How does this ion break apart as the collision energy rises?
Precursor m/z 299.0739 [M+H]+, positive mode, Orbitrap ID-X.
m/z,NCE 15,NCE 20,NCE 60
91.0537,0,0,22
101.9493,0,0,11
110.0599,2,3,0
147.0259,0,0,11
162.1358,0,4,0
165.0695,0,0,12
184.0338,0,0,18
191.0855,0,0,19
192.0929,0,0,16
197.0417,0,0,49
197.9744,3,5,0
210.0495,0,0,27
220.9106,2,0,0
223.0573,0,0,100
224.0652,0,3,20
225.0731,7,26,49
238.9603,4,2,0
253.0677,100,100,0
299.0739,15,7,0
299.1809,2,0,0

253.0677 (C16H13OS+) is most intense at low collision energy but is overtaken by 223.0573 (C15H11S+) at high collision energy.
What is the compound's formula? C17H14O3S. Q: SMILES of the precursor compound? CC(C(=O)O)c1ccc2c(c1)CC(=O)c1ccccc1S2. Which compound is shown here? zaltoprofen.
